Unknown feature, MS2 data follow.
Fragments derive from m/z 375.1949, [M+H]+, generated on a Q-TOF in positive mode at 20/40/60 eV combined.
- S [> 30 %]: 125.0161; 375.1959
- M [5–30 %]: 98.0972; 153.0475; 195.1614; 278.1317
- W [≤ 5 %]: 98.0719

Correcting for [M+H]+, the parent compound comes out at 375.1949 - 1.0073 = 374.1876 Da.
Neutral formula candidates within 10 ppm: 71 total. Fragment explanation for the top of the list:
C17H30N2O5S +0.2 ppm, 100%
C15H24F2N6O3 -0.5 ppm, 100%
C20H27ClN4O +0.8 ppm, 100%
C19H27N4O2P +1.2 ppm, 100%
Fragment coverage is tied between C20H27ClN4O and C17H30N2O5S; the assignment is C20H27ClN4O (+0.8 ppm, RDBE 9).
Main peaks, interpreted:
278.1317 C16H21ClNO+, loss of C4H7N3
195.1614 C10H19N4+, loss of C10H9ClO
153.0475 C9H10Cl+, loss of C11H18N4O
125.0161 C7H6Cl+, loss of C13H22N4O; chlorobenzyl
98.0972 C6H12N+, loss of C14H16ClN3O
The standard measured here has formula C20H27ClN4O and structure Cc1nc(C)n(CC2CCCN(C(=O)C(C)Cc3ccccc3Cl)C2)n1.
Mirror-image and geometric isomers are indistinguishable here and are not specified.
